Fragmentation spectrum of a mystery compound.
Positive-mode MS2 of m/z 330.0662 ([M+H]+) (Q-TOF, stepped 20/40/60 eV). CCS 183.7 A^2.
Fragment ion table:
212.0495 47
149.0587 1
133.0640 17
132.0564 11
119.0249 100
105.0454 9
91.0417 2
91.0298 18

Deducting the [M+H]+ adduct from the precursor gives 330.0662 - 1.0073 = 329.0589 Da.
formula_candidates=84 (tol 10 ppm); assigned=C14H11N5O3S; error=+2.0 ppm; rdbe=12
Diagnostic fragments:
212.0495 C8H10N3O2S+, loss of C6H2N2O
132.0564 C7H6N3+, loss of C7H6N2O3S
119.0249 C6H3N2O+, loss of C8H9N3O2S
91.0298 C5H3N2+, loss of C9H9N3O3S
Q: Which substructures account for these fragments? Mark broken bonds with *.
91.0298 *c1cc(C#N)c[nH]1
The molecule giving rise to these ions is CS(=O)(=O)Nc1cccc(-c2noc(-c3cc(C#N)c[nH]3)n2)c1 (C14H11N5O3S).
